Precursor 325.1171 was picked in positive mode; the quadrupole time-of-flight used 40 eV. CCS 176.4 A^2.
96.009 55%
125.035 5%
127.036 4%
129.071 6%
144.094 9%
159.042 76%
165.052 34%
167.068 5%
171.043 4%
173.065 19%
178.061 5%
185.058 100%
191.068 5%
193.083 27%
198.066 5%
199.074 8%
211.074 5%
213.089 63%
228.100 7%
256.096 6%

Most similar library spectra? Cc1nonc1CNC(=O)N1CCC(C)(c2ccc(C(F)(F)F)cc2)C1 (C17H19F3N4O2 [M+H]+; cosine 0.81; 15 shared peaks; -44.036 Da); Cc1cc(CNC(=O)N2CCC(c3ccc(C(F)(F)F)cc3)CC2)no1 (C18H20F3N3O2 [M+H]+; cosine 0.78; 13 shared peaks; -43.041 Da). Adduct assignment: [M+H]+. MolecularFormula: C16H15F3N2O2. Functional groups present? amide; benzene ring; piperidine; trifluoromethyl. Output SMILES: c1cc(C(=O)N2CCC(c3ccc(C(F)(F)F)cc3)CC2)no1.
